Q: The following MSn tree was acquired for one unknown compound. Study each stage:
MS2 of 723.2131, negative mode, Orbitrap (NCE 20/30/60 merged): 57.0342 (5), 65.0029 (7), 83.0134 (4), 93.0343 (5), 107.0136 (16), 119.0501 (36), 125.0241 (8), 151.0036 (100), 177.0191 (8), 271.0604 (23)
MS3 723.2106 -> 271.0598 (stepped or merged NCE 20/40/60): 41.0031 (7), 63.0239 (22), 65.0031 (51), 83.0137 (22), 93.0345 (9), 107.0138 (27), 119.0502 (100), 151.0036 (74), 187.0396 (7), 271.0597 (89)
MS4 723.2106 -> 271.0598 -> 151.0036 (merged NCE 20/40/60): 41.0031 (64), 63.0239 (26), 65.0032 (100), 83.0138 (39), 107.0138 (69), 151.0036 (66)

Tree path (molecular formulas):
C33H39O18- -(C18H28O13)-> C15H11O5- -(C8H8O)-> C7H3O4-
Adduct: [M-H]-
Formula: C33H40O18
Class: Phenylpropanoids and polyketides > Flavonoids > Flavonoid glycosides
Np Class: Shikimates and Phenylpropanoids; Flavonoids; Flavanones
Smiles: CC1OC(OC2C(Oc3cc(O)c4c(c3)OC(c3ccc(O)cc3)CC4=O)OC(COC(=O)CC(C)(O)CC(=O)O)C(O)C2O)C(O)C(O)C1O
Name: Melitidin
